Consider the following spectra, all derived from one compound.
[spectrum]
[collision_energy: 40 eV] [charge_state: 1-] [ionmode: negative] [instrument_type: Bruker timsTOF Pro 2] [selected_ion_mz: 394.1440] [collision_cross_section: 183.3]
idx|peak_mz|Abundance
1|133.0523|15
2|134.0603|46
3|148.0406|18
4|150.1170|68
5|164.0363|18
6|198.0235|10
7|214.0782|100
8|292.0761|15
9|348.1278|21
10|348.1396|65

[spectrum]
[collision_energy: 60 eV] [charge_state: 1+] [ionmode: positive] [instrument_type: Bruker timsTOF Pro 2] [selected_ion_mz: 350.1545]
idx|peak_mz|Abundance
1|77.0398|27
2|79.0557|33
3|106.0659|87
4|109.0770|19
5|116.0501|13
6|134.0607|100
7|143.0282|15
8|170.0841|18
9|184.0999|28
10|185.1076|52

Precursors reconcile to 349.1458 from 394.1440 as [M+HCOO]-; 349.1472 from 350.1545 as [M+H]+.
1. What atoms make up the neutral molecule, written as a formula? C17H23N3O3S
2. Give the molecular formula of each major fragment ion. from the [M+H]+ precursor, 134.0607 C8H8NO+, 109.0770 C6H9N2+, 106.0659 C7H8N+, 79.0557 C6H7+, 77.0398 C6H5+
3. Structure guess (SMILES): Cc1nc(S(=O)(=O)Cc2cccc(C(N)=O)c2)n(CC(C)C)c1C
4. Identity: 3-({[4,5-dimethyl-1-(2-methylpropyl)-1H-imidazol-2-yl]sulfonyl}methyl)benzamide
